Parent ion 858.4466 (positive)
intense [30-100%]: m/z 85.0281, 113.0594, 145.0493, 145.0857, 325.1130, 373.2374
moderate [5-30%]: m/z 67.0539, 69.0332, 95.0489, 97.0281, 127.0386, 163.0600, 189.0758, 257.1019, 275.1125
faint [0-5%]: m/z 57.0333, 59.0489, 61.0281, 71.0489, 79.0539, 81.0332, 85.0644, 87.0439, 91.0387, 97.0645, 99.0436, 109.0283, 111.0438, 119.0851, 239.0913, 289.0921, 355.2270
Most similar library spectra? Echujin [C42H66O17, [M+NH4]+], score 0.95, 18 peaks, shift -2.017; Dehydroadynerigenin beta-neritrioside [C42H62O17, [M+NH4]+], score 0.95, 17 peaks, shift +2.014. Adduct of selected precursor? [M+NH4]+. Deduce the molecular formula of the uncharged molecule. C42H64O17. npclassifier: Terpenoids; Steroids. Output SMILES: COC1CC(OC2CCC3(C)C(CCC45CCC(C6=CC(=O)OC6)C(C)(CCC43)C5=O)C2)OC(C)C1OC1OC(COC2OC(CO)C(O)C(O)C2O)C(O)C(O)C1O. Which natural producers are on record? Nerium oleander. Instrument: Orbitrap ID-X. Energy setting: merged NCE 20/30/60.
